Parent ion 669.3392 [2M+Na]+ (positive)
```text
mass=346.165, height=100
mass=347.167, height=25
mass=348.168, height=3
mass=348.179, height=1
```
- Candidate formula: C18H21N5O
- MS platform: Bruker timsTOF Pro 2
- Collision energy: 40 eV
- CCS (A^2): 277.9
